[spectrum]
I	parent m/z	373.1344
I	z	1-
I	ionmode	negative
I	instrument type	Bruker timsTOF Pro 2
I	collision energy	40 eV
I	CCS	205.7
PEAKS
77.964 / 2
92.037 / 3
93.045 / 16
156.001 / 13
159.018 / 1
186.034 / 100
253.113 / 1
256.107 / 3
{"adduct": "[M-H]-", "formula": "C18H22N4O3S", "smiles": "CNS(=O)(=O)c1ccc(NC(=O)NC2(c3ccccc3)CCCC2)nc1"}
